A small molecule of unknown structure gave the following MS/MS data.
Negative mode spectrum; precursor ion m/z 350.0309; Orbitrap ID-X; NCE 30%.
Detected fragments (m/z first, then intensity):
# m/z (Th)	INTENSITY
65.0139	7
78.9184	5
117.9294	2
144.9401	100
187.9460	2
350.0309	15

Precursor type [M-H]-; M(neutral) = 350.0309 + 1.0073 = 351.0382 Da.
Allowing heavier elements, C15H15BrFN3O fits at -0.2 ppm (RDBE 9).
Fragment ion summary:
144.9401 C3H2BrN2-, loss of C12H12FNO
78.9184 Br-, loss of C15H14FN3O; bromide
65.0139 C3HN2-, loss of C12H13BrFNO
Pretty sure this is O=C(c1[nH]ncc1Br)N1CCCC1Cc1cccc(F)c1 - formula checks out as C15H15BrFN3O.
